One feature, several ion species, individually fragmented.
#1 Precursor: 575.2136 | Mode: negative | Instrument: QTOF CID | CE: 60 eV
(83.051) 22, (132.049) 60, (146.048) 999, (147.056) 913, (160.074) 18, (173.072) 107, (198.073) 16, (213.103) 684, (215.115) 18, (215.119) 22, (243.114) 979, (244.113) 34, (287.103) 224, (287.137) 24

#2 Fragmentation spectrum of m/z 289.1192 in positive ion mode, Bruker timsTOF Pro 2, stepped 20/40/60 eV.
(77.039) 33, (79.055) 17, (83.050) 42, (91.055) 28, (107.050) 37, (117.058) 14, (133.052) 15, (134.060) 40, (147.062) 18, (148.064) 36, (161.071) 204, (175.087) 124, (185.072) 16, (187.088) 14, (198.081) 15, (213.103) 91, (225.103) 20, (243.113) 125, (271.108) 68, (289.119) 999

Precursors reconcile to 288.1104 from 575.2136 as [2M-H]-, 288.1119 from 289.1192 as [M+H]+.
formula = C15H16N2O4
fragments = from the [M+H]+ precursor, 271.108 C15H15N2O3+, 243.113 C14H15N2O2+, 213.103 C13H13N2O+, 175.087 C10H11N2O+, 161.071 C9H9N2O+
smiles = Cc1cccc2nc(N3CC4COCC4(C(=O)O)C3)oc12
